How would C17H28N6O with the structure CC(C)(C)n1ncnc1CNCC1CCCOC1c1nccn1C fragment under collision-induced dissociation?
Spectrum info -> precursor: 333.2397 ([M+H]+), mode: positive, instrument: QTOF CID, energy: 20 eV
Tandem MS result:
333.240 100 C17H29N6O+
208.145 54 C11H18N3O+
277.178 34 C13H21N6O+
167.118 18 C9H15N2O+
179.119 4 C10H15N2O+
Ion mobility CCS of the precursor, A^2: 181.0
